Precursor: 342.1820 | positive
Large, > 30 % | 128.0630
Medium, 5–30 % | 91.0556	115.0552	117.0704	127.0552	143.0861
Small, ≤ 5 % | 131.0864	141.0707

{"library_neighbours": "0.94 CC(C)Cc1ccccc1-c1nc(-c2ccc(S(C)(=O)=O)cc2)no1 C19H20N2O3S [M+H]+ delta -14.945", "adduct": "[M+H]+", "candidate_formulas": "C19H23N3O3 (+2.3 ppm), C14H24ClN7O (+4.8 ppm), C13H28ClN3O5 (+8.7 ppm), C12H28N3O6P (+9.2 ppm); 41 CHNOPSFCl formulas within 10 ppm", "formula": "C19H23N3O3", "smiles": "Cc1noc(C2CC2)c1NC(=O)NC1(CO)CCCc2ccccc21", "instrument": "Bruker timsTOF Pro 2", "collision_energy": "60 eV", "ccs": "178.3"}
